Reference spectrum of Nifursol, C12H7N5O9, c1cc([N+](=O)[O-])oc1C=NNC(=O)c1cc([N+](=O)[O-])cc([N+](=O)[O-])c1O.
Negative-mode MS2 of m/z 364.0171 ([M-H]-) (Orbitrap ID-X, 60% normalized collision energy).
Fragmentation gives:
- > 30 %: 45.9930; 63.0110; 64.0188; 123.0084; 153.0063; 183.0042
- 5–30 %: 95.0134; 109.0165; 134.0118; 136.0036; 137.0114; 162.0067; 181.9965; 192.0045; 207.9994; 226.0098
